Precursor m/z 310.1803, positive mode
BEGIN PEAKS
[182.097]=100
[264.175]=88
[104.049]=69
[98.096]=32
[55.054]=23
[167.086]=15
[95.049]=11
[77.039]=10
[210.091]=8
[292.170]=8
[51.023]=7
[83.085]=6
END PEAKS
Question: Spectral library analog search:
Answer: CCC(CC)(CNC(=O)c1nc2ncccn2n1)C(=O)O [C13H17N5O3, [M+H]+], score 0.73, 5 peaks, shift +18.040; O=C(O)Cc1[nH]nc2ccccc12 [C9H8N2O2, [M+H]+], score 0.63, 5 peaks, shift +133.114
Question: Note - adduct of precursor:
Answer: [M+H]+
Question: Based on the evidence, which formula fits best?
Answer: C20H23NO2
Question: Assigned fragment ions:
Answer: 264.175 C19H22N+, 182.097 C13H12N+, 104.049 C7H6N+, 98.096 C6H12N+, 55.054 C4H7+
Question: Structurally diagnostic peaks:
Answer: 77.039 = phenyl
Question: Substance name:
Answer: Benzenamine, N-cyclohexyl-alpha-hydroxy-alpha-phenyl-
Question: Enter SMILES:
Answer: O=C(NC1CCCCC1)C(O)(c1ccccc1)c1ccccc1
Question: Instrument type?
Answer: Orbitrap ID-X, MSn scans merged into one pseudo-MS2
Question: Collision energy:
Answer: NCE 20/30/40/60 merged
